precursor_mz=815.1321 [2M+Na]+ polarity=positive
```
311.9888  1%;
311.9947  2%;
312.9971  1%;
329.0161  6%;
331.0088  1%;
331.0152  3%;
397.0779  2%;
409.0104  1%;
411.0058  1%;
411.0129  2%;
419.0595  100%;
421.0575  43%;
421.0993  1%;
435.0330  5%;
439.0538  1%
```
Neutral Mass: 396.0711
Formula: C18H18ClFN2O3S
Rdbe: 10
Groups: amide; sulfonamide; benzene ring; aryl fluoride; aryl chloride
Smiles: c1cc(NC(=O)c2ccc(Cl)cc2F)ccc1S(=O)(=O)NC1CCCC1
Instrument: Bruker timsTOF Pro 2
Collision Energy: stepped 20/40/60 eV
Ccs: 283.9
